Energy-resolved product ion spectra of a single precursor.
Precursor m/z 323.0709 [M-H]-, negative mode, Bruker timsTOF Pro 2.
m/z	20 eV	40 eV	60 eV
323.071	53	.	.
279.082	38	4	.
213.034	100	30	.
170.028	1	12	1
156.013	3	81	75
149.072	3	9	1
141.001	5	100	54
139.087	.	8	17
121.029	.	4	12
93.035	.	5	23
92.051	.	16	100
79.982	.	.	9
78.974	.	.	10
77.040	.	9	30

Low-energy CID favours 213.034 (C8H9N2O3S-), whereas high-energy CID favours 92.051 (C6H6N-).
MS2 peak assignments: 279.082 C13H15N2O3S-, 213.034 C8H9N2O3S-, 170.028 C7H8NO2S-, 156.013 C6H6NO2S-, 141.001 C6H5O2S-, 139.087 C7H11N2O-, 121.029 C7H5O2-, 93.035 C6H5O-
Write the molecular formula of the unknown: C14H16N2O5S
SMILES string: O=C(CNS(=O)(=O)c1ccc(C(=O)O)cc1)NC1C=CCC1
